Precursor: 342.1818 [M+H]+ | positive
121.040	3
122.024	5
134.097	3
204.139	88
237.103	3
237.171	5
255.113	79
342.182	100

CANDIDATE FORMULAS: C19H23N3O3 (+1.7 ppm), C13H25F2N3O5 (-5.0 ppm), C10H28N7O2PS (-5.2 ppm); 40 CHNOPSFCl formulas within 10 ppm
FORMULA: C19H23N3O3
FRAGMENTS: 255.113 C15H15N2O2+, 204.139 C13H18NO+, 134.097 C9H12N+, 122.024 C6H4NO2+
GROUPS: amide, tertiary amine, benzene ring, pyridine, morpholine
SMILES: Cc1ccc(C(CN2CCOCC2)NC(=O)c2cccnc2O)cc1
NAME: 2-hydroxy-N-[1-(4-methylphenyl)-2-(morpholin-4-yl)ethyl]pyridine-3-carboxamide
INSTRUMENT: Bruker timsTOF Pro 2
COLLISION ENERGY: 20 eV
CCS: 183.9
